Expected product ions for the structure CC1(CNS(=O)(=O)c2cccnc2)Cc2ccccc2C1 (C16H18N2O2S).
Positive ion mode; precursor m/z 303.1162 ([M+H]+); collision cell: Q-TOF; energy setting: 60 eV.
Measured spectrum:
Product m/z  I            annotation
78.0346      109          C5H4N+
79.0424      1000         C5H5N+
91.0549      415          C7H7+
96.0450      215
103.0549     70           C8H7+
105.0705     190          C8H9+
115.0549     352          C9H7+
117.0704     283          C9H9+
128.0626     235          C10H8+
129.0699     204          C10H9+
130.0773     164          C10H10+
159.0227     296
